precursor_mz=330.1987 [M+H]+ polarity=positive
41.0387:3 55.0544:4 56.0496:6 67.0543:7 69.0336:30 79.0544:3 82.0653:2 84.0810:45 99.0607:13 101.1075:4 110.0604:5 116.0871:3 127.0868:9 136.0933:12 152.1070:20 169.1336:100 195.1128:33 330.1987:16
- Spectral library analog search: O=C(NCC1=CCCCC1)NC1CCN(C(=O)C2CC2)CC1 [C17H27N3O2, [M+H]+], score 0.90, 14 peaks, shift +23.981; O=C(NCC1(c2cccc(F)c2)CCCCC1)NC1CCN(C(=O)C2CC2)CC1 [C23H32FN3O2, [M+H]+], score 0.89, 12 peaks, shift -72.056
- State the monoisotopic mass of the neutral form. 329.1915
- What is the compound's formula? C16H25F2N3O2
- Can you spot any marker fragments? 84.0810 = tetrahydropyridinium (piperidine type)
- Candidate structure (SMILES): O=C(NC1CCN(C(=O)C2CC2)CC1)NC1CCC(F)(F)CC1
- MS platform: Orbitrap ID-X
- Collision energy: merged NCE 15/20/30/60
